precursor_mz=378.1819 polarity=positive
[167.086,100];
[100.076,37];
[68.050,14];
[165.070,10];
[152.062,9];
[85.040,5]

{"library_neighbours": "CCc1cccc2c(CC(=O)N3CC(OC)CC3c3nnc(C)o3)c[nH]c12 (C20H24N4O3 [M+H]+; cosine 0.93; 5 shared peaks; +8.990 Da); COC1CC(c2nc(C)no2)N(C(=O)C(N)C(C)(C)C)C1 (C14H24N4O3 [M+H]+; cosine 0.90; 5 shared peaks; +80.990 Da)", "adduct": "[M+H]+", "formula": "C22H23N3O3", "precursor_ion": "C22H24N3O3+", "groups": "amide; methoxy; benzene ring; pyrrolidine", "smiles": "COC1CC(c2nnc(C)o2)N(C(=O)C(c2ccccc2)c2ccccc2)C1", "instrument": "Bruker timsTOF Pro 2", "collision_energy": "40 eV", "ccs": "190.6"}
